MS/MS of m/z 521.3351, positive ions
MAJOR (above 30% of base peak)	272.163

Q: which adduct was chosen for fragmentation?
[2M+Na]+
So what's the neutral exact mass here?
249.1729
Which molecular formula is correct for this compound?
C15H23NO2
Instrument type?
Bruker timsTOF Pro 2
Which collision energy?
60 eV
CCS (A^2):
239.9
